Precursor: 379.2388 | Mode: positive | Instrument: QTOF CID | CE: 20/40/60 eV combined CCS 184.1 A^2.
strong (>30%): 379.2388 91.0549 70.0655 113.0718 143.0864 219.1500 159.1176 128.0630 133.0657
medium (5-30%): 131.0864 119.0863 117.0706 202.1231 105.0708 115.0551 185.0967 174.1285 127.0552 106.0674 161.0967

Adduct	[M+H]+
Formula	C24H30N2O2
Precursor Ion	C24H31N2O2+
Fragments	219.1500 C13H19N2O+, 159.1176 C12H15+, 143.0864 C11H11+, 133.0657 C9H9O+, 128.0630 C10H8+, 113.0718 C5H9N2O+, 91.0549 C7H7+, 70.0655 C4H8N+
Diagnostic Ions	91.0549 = benzyl/tropylium; 70.0655 = pyrrolinium (proline/pyrrolidine immonium)
Smiles	Cc1cccc(C)c1C1CCCN1C(=O)NC(c1ccccc1)C1CCOC1
